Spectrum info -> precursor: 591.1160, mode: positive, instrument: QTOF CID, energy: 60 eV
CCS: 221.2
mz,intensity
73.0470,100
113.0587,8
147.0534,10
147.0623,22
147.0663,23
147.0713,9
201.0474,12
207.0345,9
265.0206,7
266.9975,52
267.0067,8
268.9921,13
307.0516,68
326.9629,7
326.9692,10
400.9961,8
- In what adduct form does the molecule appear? [2M+Na]+
- Chemical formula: C12H13FN2O3S
- What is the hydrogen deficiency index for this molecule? 7
- Putative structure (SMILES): COc1ccc(F)cc1S(=O)(=O)n1nc(C)cc1C
